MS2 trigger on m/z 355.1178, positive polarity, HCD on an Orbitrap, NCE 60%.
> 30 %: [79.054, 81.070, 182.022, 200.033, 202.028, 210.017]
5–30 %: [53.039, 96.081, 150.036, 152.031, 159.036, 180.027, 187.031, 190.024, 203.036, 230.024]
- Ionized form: [M+H]+
- Enter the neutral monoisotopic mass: 354.1104
- The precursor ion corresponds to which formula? C16H15F4N4O+
- Annotation, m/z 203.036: C9H4FN4O+
- Neutral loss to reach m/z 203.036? C7H11F3
- MolecularFormula: C16H14F4N4O
- Molecular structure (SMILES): c1cc(-n2nnc(C(=O)N3CC=C(C)CC3)c2C(F)(F)F)ccc1F
